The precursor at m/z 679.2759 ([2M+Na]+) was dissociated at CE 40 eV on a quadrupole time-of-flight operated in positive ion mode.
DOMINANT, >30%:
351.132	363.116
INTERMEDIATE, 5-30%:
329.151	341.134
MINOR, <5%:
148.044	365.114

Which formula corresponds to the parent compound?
C18H20N2O4
Which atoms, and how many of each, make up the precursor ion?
C36H40N4NaO8+
For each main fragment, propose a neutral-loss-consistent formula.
351.132 C18H20N2NaO4+
